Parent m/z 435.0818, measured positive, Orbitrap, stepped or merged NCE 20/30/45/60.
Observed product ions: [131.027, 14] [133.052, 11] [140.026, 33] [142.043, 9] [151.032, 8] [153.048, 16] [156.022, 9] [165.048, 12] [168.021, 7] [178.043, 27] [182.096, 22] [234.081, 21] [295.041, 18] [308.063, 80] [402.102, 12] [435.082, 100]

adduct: [M+H]+
formula: C18H19ClN6OS2
smiles: Cc1cc(C)nc(SCc2nnc(SCC(=O)Nc3cccc(Cl)c3)n2C)n1
